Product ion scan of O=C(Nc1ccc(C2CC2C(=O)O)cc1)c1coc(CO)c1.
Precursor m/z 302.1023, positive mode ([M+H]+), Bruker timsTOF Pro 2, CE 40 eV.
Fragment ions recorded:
Abundant (>30%): 95.013, 125.024. Less abundant (5-30%): 69.034, 81.033, 130.065, 134.060, 170.060, 176.070, 192.081, 220.078. Low abundance (<5%): 97.028, 115.054, 158.060, 198.054, 210.091, 238.087.
CCS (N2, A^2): 179.2
